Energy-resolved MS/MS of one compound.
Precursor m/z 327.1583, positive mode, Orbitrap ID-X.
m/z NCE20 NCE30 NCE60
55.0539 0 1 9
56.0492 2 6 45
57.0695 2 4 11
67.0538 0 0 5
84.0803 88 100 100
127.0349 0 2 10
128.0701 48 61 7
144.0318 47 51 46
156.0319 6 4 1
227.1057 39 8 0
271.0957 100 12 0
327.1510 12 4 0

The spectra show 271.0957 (C11H16ClN4O2+) as the strongest signal at low energy, with 84.0803 (C5H10N+) taking its place at high energy.
Adduct: [M+H]+
Fragments: 271.0957 C11H16ClN4O2+, 227.1057 C10H16ClN4+, 144.0318 C5H7ClN3+, 128.0701 C6H10NO2+, 84.0803 C5H10N+, 57.0695 C4H9+, 56.0492 C3H6N+
Formula: C15H23ClN4O2
Smiles: CN(c1ncc(Cl)cn1)C1CCN(C(=O)OC(C)(C)C)CC1
